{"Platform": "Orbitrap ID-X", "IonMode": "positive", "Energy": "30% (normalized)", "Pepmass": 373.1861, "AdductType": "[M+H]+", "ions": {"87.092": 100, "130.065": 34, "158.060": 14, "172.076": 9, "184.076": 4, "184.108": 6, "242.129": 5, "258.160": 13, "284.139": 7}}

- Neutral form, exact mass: 372.1798
- Suggest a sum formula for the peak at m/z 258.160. C15H20N3O+
- How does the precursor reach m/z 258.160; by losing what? C4H5NO3
- Diagnostic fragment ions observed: 130.065 = indolylmethyl (quinolinium)
- From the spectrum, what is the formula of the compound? C19H24N4O4
- How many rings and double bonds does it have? 10
- Into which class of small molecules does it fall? Indoles and derivatives / Tryptamines and derivatives
- Notes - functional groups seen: carboxylic acid; amide; urea; benzene ring; indole; piperazine
- Which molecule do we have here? N-({4-[3-(1H-indol-3-yl)propanoyl]piperazin-1-yl}carbonyl)-beta-alanine
- Report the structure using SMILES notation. O=C(O)CCNC(=O)N1CCN(C(=O)CCc2c[nH]c3ccccc23)CC1
